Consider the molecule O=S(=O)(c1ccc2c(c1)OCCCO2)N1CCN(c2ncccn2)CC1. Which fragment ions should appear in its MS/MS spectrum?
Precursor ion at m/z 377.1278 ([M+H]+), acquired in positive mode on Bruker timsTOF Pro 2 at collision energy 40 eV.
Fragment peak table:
30-100%: 96.055 [C4H6N3+] 149.060 [C9H9O2+]
5-30%: 68.049 [C4H6N+] 107.013 [C6H3O2+] 120.056 [C6H6N3+] 163.098 [C8H11N4+] 165.055 213.022 [C9H9O4S+]
